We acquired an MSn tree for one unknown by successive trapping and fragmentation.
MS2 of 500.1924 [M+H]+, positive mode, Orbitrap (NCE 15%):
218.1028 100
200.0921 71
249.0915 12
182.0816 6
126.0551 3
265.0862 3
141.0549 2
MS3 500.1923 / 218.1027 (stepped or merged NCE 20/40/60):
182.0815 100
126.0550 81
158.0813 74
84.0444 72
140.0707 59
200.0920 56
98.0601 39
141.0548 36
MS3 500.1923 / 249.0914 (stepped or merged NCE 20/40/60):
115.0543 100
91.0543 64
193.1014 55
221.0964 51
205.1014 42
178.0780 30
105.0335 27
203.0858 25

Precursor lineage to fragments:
C26H30NO9+, minus C17H14O4 gives C9H16NO5+
C26H30NO9+, minus C9H17NO7 gives C17H13O2+
formula: C26H29NO9
smiles: COCC1OC(OC2OC(=O)C(C(O)c3ccccc3)=C2c2ccccc2)C(NC(C)=O)C(O)C1O
